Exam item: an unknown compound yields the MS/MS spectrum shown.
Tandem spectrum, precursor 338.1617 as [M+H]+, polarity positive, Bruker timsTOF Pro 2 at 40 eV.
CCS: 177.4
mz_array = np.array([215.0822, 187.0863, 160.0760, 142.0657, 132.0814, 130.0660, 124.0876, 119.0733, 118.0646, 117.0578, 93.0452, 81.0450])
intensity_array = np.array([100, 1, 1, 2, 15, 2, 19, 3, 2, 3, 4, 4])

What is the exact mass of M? 337.1539. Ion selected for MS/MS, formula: C18H20N5O2+. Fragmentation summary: 215.0822 C12H11N2O2+, 124.0876 C6H10N3+, 93.0452 C5H5N2+. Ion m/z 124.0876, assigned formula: C6H10N3+. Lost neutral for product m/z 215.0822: C6H9N3. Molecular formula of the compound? C18H19N5O2. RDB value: 12. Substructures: amide, phenol, benzene ring, pyrazole. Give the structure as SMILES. CCc1ccccc1-n1cc(O)c(C(=O)N(C)Cc2cnccn2)n1. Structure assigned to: 1-(2-ethylphenyl)-4-hydroxy-N-methyl-N-[(pyrazin-2-yl)methyl]-1H-pyrazole-3-carboxamide.
